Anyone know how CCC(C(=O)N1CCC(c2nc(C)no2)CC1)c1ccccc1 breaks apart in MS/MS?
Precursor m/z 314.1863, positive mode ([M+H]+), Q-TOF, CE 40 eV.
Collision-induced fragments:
over 30%: 91.0545 [C7H7+]
5 to 30%: 84.0811 [C5H10N+],112.0762 [C6H10NO+],119.0861 [C9H11+],168.1141 [C8H14N3O+]
